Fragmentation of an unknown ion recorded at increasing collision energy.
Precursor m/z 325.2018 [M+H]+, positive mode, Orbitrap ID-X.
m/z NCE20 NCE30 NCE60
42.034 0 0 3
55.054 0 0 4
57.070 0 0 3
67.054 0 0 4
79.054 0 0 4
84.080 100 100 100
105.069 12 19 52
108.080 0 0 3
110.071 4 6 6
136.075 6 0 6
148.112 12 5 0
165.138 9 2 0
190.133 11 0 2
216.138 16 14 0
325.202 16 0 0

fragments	216.138 C14H18NO+; 148.112 C10H14N+; 105.069 C8H9+; 84.080 C5H10N+
formula	C19H24N4O
smiles	CC=Cc1cn(C2CN(C(=O)C(C)c3ccccc3)CC2C)nn1
